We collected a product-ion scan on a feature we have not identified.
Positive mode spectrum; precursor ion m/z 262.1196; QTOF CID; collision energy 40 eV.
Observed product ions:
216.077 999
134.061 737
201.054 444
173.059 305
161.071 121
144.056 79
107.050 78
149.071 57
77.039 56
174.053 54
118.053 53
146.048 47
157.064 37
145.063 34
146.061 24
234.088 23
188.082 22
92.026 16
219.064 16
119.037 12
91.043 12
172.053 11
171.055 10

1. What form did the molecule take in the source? [M+H]+
2. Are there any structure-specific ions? 77.039 = phenyl
3. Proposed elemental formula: C13H15N3O3
4. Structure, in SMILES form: CCOC(=O)c1ncn(-c2ccc(OC)cc2)c1N
